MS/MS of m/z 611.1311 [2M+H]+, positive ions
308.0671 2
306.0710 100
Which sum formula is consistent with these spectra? C13H14ClF2NO3. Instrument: Bruker timsTOF Pro 2. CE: 20 eV. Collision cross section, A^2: 233.3.
